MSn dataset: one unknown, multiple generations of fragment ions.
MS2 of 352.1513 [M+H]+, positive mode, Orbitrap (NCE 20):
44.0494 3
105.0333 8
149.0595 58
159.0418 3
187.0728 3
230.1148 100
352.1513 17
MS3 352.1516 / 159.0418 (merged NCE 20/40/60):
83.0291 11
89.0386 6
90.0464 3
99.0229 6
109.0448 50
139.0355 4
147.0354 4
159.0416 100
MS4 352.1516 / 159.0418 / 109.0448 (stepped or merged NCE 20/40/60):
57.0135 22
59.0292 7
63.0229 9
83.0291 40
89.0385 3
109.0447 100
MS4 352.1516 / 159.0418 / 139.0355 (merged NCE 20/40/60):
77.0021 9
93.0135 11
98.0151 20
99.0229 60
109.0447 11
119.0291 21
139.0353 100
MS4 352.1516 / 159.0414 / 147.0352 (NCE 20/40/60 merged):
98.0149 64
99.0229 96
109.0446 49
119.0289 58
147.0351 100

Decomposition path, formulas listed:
C19H21F3NO2+, minus C11H15NO2 gives C8H6F3+, minus CF2 gives C7H6F+
C19H21F3NO2+, minus C11H15NO2 gives C8H6F3+, minus FH gives C8H5F2+
What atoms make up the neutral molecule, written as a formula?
C19H20F3NO2
What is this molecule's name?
benfluorex
Canonical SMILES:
CC(Cc1cccc(C(F)(F)F)c1)NCCOC(=O)c1ccccc1
